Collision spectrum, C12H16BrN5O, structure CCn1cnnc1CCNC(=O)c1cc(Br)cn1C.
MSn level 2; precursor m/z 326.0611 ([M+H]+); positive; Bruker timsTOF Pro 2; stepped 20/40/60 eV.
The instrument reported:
strong (>30%): 185.9556 [C6H5BrNO+] 167.0934 [C7H11N4O+] 124.0875 [C6H10N3+] 96.0560 [C4H6N3+]
medium (5-30%): 326.0614 [C12H17BrN5O+] 157.9605 [C5H5BrN+] 139.0620 [C5H7N4O+] 79.0421 [C5H5N+] 78.0340 [C5H4N+]
weak (<5%): 130.9495
Collision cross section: 169.6
